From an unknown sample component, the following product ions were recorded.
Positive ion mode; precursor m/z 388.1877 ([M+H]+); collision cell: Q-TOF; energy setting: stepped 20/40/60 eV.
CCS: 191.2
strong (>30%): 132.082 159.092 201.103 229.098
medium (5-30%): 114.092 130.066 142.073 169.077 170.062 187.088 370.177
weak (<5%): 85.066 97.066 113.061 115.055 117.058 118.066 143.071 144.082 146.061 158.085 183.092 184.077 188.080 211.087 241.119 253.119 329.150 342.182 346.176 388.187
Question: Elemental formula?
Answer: C20H25N3O5
Question: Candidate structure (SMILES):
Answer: C(NC(=O)C(Cc1c[nH]c2ccccc12)NC(C)=O)C1(C(=O)O)CCOCC1
